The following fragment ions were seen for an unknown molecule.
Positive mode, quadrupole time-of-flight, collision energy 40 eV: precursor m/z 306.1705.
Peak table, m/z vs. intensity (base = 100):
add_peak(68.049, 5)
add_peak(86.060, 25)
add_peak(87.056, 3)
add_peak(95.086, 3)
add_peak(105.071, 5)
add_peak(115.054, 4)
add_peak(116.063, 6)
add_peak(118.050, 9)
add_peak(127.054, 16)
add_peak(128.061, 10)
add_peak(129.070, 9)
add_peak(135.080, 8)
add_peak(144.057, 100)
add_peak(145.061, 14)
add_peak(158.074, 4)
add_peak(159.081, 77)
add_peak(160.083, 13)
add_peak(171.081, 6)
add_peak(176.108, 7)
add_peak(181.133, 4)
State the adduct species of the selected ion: [M+H]+
Theoretical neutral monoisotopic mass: 305.1627
Parent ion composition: C17H24NO4+
Key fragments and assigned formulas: 159.081 C11H11O+, 144.057 C10H8O+, 135.080 C9H11O+, 129.070 C10H9+, 128.061 C10H8+, 127.054 C10H7+, 118.050 C4H8NO3+, 86.060 C4H8NO+
What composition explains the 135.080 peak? C9H11O+
Which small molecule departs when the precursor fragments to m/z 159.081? C6H13NO3
Suggest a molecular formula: C17H23NO4
What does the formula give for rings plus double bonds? 7
Which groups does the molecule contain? amide; alcohol; methoxy; benzene ring; pyrrolidine
Chemical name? 2-(cyclopropylmethoxy)-1-[4-hydroxy-2-(3-methoxyphenyl)pyrrolidin-1-yl]ethan-1-one
Structural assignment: COc1cccc(C2CC(O)CN2C(=O)COCC2CC2)c1
